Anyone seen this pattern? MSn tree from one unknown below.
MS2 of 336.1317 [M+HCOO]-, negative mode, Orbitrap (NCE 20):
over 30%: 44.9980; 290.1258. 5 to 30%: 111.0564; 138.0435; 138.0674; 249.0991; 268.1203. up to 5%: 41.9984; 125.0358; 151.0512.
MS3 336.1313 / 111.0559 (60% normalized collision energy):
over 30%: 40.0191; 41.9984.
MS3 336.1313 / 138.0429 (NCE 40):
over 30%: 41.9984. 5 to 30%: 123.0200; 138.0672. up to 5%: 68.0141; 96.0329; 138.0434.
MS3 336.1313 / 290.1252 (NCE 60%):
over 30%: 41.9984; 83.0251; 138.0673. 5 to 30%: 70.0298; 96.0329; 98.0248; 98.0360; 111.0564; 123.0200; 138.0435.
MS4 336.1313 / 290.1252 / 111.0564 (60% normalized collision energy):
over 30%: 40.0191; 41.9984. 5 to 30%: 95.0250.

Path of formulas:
C14H18N5O5-, minus C9H11N3O4 gives C5H7N2O-
C14H18N5O5-, minus CH2O2 gives C13H16N5O3-, minus C8H9N3O2 gives C5H7N2O-
Q: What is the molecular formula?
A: C13H17N5O3
Q: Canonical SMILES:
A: o1nc(C)c(NC(=O)Cn2nc3n(c2=O)CCCC3)c1C
